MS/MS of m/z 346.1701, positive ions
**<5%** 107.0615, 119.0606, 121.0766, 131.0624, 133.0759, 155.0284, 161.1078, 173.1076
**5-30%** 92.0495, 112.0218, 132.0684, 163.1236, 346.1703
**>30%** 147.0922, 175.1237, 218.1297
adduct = [M+H]+
formula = C17H23N5OS
name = 1-{[2-(piperidin-1-yl)pyridin-3-yl]methyl}-3-[1-(1,3-thiazol-2-yl)ethyl]urea
smiles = CC(NC(=O)NCc1cccnc1N1CCCCC1)c1nccs1
instrument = Bruker timsTOF Pro 2
collision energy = 20/40/60 eV combined
ccs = 179.4
